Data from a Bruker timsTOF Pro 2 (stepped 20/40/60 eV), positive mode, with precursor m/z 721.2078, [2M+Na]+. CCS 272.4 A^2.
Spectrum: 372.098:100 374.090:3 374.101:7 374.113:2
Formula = C16H19N3O4S
Smiles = O=S(=O)(NCc1cn2c(n1)CCCC2)c1ccc2c(c1)OCCO2
